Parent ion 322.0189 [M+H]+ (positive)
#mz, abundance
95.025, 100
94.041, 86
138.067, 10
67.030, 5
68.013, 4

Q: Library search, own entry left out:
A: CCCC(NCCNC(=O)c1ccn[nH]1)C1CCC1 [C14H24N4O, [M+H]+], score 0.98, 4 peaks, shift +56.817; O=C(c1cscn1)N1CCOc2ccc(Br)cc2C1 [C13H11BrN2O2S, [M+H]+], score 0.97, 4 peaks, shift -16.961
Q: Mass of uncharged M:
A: 321.0113
Q: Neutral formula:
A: C13H12BrN3O2
Q: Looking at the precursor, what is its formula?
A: C13H13BrN3O2+
Q: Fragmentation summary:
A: 138.067 C6H8N3O+; 95.025 C4H3N2O+; 94.041 C4H4N3+; 68.013 C3H2NO+; 67.030 C3H3N2+
Q: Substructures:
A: amide; benzene ring; imidazole; aryl bromide
Q: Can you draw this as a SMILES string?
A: O=C(c1cnc[nH]1)N1CCOc2ccc(Br)cc2C1
Q: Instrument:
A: Bruker timsTOF Pro 2
Q: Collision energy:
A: 60 eV
Q: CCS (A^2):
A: 164.3
